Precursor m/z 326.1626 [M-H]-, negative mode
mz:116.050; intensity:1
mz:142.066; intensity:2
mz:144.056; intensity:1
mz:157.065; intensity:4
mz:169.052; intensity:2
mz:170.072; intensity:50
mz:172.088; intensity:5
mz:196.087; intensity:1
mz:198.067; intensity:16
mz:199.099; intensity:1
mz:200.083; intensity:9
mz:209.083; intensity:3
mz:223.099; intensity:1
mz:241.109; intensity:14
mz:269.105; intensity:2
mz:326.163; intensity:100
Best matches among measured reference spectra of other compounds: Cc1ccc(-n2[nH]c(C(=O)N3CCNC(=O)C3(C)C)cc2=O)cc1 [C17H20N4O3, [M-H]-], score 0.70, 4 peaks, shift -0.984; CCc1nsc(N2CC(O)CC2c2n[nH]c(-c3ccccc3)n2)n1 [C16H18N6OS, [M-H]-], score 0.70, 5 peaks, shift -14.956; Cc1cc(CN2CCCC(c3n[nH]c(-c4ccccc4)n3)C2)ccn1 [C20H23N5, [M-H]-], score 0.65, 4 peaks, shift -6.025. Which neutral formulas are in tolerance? C17H21N5O2 (+1.1 ppm), C14H22FN5O3 (-2.4 ppm), C11H26ClN5O4 (+7.8 ppm); 30 CHNOPSFCl formulas within 10 ppm. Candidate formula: C17H21N5O2. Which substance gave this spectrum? N-cyclopropyl-2-[(2S,4R)-4-hydroxy-2-(5-phenyl-1H-1,2,4-triazol-3-yl)pyrrolidin-1-yl]acetamide. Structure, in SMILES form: O=C(CN1CC(O)CC1c1n[nH]c(-c2ccccc2)n1)NC1CC1. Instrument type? Bruker timsTOF Pro 2. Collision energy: stepped 20/40/60 eV. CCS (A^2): 260.5.
